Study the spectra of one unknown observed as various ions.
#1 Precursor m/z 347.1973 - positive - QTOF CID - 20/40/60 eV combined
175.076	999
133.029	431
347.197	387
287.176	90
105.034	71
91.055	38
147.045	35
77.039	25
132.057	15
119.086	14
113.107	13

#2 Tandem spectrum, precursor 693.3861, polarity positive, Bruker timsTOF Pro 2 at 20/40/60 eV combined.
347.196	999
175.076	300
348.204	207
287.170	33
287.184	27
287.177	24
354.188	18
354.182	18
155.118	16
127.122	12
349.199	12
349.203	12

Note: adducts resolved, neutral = 346.1900 from 347.1973 as [M+H]+, 346.1894 from 693.3861 as [2M+H]+.
Formula	C19H26N2O4
Fragments	from the [M+H]+ precursor, 287.176 C17H23N2O2+; 175.076 C11H11O2+; 133.029 C8H5O2+; 105.034 C7H5O+; 91.055 C7H7+
Smiles	CC(CC(=O)O)N1CCN(C(=O)c2cccc3c2OCC3(C)C)CC1
Name	3-[4-(3,3-dimethyl-2,3-dihydro-1-benzofuran-7-carbonyl)piperazin-1-yl]butanoic acid
